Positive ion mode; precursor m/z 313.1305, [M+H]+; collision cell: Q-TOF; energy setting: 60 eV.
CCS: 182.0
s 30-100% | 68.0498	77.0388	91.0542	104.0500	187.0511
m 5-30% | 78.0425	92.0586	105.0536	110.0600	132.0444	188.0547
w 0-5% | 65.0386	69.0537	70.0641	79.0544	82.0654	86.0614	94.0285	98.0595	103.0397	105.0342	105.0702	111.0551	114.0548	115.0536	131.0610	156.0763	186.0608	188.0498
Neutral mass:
312.1222
Report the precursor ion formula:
C16H17N4O3+
How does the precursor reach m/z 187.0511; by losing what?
C6H10N2O
Assigned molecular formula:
C16H16N4O3
What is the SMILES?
Cc1noc(C)c1CNC(=O)c1nn(-c2ccccc2)cc1O
